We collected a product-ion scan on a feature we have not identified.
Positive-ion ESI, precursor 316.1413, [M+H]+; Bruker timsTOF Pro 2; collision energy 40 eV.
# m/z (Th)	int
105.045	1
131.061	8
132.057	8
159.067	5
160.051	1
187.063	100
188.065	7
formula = C15H17N5O3
smiles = O=C(O)C1CCCN(C(=O)Nc2cnn(-c3ccncc3)c2)C1
